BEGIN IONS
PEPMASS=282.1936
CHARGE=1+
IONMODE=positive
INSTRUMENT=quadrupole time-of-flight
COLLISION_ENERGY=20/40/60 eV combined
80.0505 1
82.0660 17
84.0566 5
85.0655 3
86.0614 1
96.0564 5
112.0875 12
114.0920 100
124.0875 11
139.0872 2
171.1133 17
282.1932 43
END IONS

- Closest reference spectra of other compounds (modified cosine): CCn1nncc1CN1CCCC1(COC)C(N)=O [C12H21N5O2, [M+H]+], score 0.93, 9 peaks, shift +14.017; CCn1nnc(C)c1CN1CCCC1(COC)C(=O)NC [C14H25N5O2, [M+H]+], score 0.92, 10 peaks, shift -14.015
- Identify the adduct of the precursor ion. [M+H]+
- What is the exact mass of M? 281.1852
- Deduce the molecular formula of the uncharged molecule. C13H23N5O2
- Note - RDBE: 5
- Structure, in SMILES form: CCn1nnc(C)c1CN1CCCC1(COC)C(N)=O
